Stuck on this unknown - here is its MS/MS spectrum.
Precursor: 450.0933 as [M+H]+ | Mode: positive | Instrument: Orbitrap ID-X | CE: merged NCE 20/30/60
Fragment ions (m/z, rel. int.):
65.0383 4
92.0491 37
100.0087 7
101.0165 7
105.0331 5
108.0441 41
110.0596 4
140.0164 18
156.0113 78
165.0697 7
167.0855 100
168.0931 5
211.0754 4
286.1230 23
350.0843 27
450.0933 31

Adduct [M+H]+ -> M = 450.0933 - 1.0073 = 449.0860 Da
5 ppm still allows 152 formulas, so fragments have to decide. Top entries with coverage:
C18H20ClN7OS2 +0.2 ppm, 100%
C17H20N7O2PS2 +0.6 ppm, 100%
C20H17F2N3O5S +0.7 ppm, 100%
C23H19N3O3S2 -1.7 ppm, 100%
Coverage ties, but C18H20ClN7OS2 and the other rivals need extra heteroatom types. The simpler C23H19N3O3S2 is right (-1.7 ppm; RDBE 16).
Taking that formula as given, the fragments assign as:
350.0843 C20H16NO3S+, loss of C3H4N2S
286.1230 C20H16NO+, loss of C3H4N2O2S2
167.0855 C13H11+, loss of C10H9N3O3S2
156.0113 C6H6NO2S+, loss of C17H14N2OS
92.0491 C6H6N+, loss of C17H14N2O3S2
Verdict: O=C(Nc1ccc(S(=O)(=O)Nc2nccs2)cc1)C(c1ccccc1)c1ccccc1 (formula C23H19N3O3S2).
